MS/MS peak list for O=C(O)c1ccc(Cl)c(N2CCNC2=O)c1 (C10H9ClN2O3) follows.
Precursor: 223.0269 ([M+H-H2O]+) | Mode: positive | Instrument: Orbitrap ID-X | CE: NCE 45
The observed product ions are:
strong (>30%): 117.057 159.055
medium (5-30%): 187.050
